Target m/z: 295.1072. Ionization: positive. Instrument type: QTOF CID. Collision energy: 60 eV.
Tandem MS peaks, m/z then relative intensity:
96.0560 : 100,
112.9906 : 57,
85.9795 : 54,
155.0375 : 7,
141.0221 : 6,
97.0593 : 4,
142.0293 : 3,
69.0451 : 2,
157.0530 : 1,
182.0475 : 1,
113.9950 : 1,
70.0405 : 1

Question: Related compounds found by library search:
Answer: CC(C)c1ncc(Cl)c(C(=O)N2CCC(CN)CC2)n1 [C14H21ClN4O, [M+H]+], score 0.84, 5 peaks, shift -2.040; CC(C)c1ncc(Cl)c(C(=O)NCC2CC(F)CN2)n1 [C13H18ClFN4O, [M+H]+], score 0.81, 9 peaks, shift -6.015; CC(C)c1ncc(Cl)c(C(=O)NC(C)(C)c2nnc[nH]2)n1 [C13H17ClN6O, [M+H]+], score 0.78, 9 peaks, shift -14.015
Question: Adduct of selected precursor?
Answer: [M+H]+
Question: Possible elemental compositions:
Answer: C12H15ClN6O (+1.1 ppm), C9H15F5N2O3 (-1.2 ppm), C11H19ClF4O2 (-3.6 ppm), C14H15FN2O4 (-5.6 ppm), C9H15FN4O6 (+8.0 ppm); 38 CHNOPSFCl formulas within 10 ppm
Question: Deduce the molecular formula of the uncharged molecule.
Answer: C12H15ClN6O
Question: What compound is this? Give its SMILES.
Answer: CC(C)c1ncc(Cl)c(C(=O)NC(C)c2nc[nH]n2)n1
